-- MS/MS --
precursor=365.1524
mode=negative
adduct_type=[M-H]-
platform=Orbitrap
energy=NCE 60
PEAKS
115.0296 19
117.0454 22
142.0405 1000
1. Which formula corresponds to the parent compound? C22H18N6
2. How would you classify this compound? Benzonitriles
3. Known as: Rilpivirine
4. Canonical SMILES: Cc1cc(C=CC#N)cc(C)c1Nc1ccnc(Nc2ccc(C#N)cc2)n1
